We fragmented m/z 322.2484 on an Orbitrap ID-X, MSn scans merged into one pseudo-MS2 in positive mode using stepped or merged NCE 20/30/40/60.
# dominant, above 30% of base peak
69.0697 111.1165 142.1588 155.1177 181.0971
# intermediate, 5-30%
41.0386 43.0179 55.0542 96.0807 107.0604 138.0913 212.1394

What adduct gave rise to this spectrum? [M+H]+. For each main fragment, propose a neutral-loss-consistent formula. 181.0971 C9H13N2O2+, 155.1177 C8H15N2O+, 142.1588 C9H20N+, 111.1165 C8H15+, 69.0697 C5H9+. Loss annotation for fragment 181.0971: C9H19N. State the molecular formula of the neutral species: C18H31N3O2. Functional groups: urea. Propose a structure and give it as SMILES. Cc1noc(C)c1C(C)CNC(=O)N(C)C1CCC(C)(C)CC1.
